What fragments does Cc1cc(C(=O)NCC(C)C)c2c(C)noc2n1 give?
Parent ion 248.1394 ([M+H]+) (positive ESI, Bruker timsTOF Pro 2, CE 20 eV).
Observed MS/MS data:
192.0773|100 [C9H10N3O2+]  248.1399|57 [C13H18N3O2+]  161.0355|12 [C8H5N2O2+]  177.0668|5 [C9H9N2O2+]  175.0506|5 [C9H7N2O2+]  174.0669|4 [C9H8N3O+]  205.0852|4 [C10H11N3O2+]  163.0512|3 [C8H7N2O2+]  219.1134|2
CCS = 160.8
